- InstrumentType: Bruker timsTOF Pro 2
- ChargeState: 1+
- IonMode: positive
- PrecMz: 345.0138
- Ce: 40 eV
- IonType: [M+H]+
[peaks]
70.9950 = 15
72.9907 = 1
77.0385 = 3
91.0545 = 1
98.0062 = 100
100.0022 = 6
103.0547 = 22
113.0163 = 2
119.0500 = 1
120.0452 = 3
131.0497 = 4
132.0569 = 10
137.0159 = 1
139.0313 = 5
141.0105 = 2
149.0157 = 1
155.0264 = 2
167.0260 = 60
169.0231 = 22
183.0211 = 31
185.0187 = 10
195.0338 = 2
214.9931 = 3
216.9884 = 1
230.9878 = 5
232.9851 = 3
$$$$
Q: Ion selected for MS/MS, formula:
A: C13H14ClN2O3S2+
Q: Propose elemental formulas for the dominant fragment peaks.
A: 230.9878 C9H8ClO3S+; 167.0260 C9H8ClO+; 139.0313 C8H8Cl+; 103.0547 C8H7+; 98.0062 C4H4NS+
Q: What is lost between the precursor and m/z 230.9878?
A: C4H6N2S
Q: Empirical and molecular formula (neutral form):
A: C13H13ClN2O3S2
Q: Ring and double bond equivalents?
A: 8
Q: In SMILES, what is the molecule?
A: CC1Cc2cc(S(=O)(=O)NCc3cscn3)cc(Cl)c2O1
